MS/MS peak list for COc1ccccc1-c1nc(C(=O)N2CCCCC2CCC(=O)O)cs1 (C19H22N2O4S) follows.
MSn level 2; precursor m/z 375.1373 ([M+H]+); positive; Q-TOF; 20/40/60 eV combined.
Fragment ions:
(91.055,5%); (119.051,3%); (133.053,4%); (137.006,5%); (146.061,6%); (175.009,6%); (190.033,14%); (203.004,4%); (218.028,100%); (236.038,6%); (357.129,3%); (375.138,66%)
